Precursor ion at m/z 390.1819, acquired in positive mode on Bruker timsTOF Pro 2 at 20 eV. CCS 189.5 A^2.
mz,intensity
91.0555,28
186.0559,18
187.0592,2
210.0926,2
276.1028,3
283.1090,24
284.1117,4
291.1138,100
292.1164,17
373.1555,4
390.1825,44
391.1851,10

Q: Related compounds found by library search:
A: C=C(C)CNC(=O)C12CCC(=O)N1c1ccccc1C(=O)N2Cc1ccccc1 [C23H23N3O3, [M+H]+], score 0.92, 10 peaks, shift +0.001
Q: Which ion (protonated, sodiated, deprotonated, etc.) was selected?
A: [M+H]+
Q: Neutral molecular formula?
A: C23H23N3O3
Q: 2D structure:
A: O=C1c2ccccc2N2C(=O)CCC2(C(=O)NCC2CC2)N1Cc1ccccc1
